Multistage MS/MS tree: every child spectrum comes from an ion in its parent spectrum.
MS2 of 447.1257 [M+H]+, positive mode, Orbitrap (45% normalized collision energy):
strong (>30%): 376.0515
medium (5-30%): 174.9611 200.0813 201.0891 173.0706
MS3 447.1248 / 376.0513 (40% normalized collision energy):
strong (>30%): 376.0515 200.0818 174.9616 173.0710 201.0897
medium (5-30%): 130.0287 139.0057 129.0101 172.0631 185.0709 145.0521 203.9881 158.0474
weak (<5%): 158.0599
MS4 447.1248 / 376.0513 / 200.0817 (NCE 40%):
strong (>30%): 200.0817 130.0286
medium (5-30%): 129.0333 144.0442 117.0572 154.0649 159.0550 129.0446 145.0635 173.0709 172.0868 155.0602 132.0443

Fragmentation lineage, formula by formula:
C21H24ClN4O3S+, minus C4H9N gives C17H15ClN3O3S+, minus C6H5ClO2S gives C11H10N3O+
Proposed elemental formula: C21H23ClN4O3S. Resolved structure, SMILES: O=c1c2ccccc2c(CNS(=O)(=O)c2cccc(Cl)c2)nn1CCN1CCCC1.
